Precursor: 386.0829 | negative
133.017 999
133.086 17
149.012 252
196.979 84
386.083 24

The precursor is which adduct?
[M-H]-
Best-fit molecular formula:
C18H17N3O5S
Functional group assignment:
aniline nitrogen, sulfonamide, benzene ring
So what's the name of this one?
N-(2-tert-butyl-1,3-benzoxazol-5-yl)-2-oxo-2,3-dihydro-1,3-benzoxazole-6-sulfonamide
Canonical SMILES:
CC(C)(C)c1nc2cc(NS(=O)(=O)c3ccc4[nH]c(=O)oc4c3)ccc2o1
MS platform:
Bruker timsTOF Pro 2
Collision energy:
40 eV
CCS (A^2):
192.6
